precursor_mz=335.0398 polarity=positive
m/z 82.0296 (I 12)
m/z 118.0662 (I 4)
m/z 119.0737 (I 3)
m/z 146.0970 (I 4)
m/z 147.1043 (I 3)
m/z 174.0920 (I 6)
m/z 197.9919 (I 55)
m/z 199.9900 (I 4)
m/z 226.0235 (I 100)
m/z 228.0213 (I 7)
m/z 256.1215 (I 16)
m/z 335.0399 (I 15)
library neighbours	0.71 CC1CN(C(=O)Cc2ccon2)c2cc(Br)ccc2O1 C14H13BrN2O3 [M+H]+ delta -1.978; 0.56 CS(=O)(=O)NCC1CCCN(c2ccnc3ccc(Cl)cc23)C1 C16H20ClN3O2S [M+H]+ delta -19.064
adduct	[M+H]+
formula	C15H15BrN2O2
smiles	Cc1cc(Br)c2c(c1)CCCN2C(=O)Cc1ccon1
name	1-(8-bromo-6-methyl-1,2,3,4-tetrahydroquinolin-1-yl)-2-(1,2-oxazol-3-yl)ethan-1-one
instrument	Bruker timsTOF Pro 2
collision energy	20/40/60 eV combined
ccs	163.3
